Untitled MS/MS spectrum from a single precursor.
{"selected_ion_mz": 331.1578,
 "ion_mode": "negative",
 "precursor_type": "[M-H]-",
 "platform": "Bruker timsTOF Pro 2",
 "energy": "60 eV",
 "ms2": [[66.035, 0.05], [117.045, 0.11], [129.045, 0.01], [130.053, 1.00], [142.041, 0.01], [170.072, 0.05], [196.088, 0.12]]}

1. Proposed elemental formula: C17H21FN4O2
2. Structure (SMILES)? O=C(C1CC(F)CN1Cc1ccc2cn[nH]c2c1)N1CCOCC1
